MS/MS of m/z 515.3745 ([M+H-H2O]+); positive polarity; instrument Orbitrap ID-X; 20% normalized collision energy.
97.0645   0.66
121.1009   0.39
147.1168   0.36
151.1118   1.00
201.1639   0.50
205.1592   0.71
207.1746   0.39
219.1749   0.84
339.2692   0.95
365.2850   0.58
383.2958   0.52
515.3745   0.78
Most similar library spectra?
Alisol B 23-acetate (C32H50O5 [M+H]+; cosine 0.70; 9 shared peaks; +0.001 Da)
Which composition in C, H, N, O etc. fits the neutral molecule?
C32H52O6
Sum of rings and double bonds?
7
Detected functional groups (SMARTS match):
ester, ketone, alcohol, steroid-type tetracycle
Structure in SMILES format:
CC(=O)OC(C(O)CC(C)C1=C2CC(O)C3C4(C)CCC(=O)C(C)(C)C4CCC3(C)C2(C)CC1)C(C)(C)O
What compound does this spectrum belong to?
alisol A 24-acetate
Source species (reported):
Phellodendron amurense, Alisma plantago-aquatica
